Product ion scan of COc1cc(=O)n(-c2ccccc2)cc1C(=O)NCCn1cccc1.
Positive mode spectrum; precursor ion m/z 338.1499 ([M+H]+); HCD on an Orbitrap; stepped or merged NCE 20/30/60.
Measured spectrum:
- 338.150 = 52 C19H20N3O3+
- 320.139 = 12 C19H18N3O2+
- 271.108 = 4 C15H15N2O3+
- 257.092 = 14 C14H13N2O3+
- 228.066 = 100 C13H10NO3+
- 214.050 = 9 C12H8NO3+
- 213.066 = 11 C12H9N2O2+
- 196.039 = 8 C12H6NO2+
- 190.050 = 7
- 185.047 = 3 C11H7NO2+
- 172.039 = 2
- 146.060 = 33
- 128.049 = 8
- 125.023 = 3
- 108.080 = 4
- 104.049 = 16
- 68.997 = 3
- 67.054 = 2
